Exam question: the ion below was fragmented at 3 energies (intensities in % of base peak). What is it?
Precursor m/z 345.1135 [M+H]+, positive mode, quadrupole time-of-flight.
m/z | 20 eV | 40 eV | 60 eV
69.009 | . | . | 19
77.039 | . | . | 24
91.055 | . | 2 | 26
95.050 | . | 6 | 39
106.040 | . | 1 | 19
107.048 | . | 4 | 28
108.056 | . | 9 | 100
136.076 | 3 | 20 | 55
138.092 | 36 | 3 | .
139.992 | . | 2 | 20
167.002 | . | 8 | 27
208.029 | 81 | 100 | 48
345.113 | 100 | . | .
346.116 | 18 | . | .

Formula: C15H16N6O2S
Smiles: Cc1[nH]ncc1-c1nnc(NC(=O)N2CCCc3occc3C2)s1
